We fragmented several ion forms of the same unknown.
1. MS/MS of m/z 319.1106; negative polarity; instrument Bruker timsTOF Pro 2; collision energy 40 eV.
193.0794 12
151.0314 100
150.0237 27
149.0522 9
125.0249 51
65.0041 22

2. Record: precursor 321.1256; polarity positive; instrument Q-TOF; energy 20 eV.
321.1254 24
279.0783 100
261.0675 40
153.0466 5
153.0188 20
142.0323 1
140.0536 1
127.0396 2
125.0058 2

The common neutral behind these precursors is 320.1179 from 319.1106 as [M-H]-; 320.1183 from 321.1256 as [M+H]+.
Q: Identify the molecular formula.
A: C16H17FN2O4
Q: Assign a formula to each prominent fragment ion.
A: from the [M+H]+ precursor, 279.0783 C13H12FN2O4+; 261.0675 C13H10FN2O3+; 153.0466 C7H6FN2O+; 153.0188 C7H5O4+
Q: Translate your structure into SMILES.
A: COC(=O)c1coc(C(=O)Nc2ccc(F)cc2NC(C)C)c1
